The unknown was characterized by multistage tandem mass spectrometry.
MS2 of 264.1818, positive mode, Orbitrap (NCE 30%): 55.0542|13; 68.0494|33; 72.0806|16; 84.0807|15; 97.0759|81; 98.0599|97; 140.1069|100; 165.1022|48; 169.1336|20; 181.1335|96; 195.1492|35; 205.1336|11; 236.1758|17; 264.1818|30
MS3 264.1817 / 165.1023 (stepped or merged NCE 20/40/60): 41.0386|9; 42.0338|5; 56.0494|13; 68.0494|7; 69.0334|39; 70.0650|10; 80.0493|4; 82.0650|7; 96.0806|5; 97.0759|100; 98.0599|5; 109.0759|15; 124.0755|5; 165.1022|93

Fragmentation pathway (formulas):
C13H22N5O+, minus C4H9N3 gives C9H13N2O+
Precursor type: [M+H]+. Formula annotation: C13H21N5O. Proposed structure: Cn1cc(CN2CCC(C(=O)N3CCCC3)C2)nn1.
